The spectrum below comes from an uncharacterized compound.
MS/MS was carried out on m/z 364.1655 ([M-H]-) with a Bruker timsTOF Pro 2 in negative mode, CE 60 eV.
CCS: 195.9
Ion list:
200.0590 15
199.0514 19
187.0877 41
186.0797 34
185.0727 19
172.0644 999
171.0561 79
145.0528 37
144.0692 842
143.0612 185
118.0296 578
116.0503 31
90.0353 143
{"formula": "C21H23N3O3", "smiles": "COc1cccc(-c2nc(C(=O)OCCCc3cccc(C)n3)c(C)[nH]2)c1"}
